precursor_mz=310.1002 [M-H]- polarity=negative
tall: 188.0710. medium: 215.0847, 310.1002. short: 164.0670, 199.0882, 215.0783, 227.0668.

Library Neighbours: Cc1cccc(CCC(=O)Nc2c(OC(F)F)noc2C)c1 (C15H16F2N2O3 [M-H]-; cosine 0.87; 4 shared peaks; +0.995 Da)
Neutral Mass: 311.1081
Candidate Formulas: C14H15F2N3O3 (-2.2 ppm), C16H19ClFNO2 (-4.4 ppm), C14H18FN3O2S (-9.3 ppm); 39 CHNOPSFCl formulas within 10 ppm
Formula: C14H15F2N3O3
Smiles: Cc1cncc(CCC(=O)Nc2c(OC(F)F)noc2C)c1
Instrument: Bruker timsTOF Pro 2
Collision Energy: 20 eV
Ccs: 176.7
